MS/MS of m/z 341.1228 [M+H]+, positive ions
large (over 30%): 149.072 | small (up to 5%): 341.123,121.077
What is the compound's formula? C15H15F3N4O2
Formula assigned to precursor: C15H16F3N4O2+
Contained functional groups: amide, pyridine, pyrazole, trifluoromethyl
Candidate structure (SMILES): c12c(c(C(F)(F)F)nn1CC(=O)N(C)c1ccccn1)COCC2
Instrument: Bruker timsTOF Pro 2
Energy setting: 20 eV
CCS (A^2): 170.2
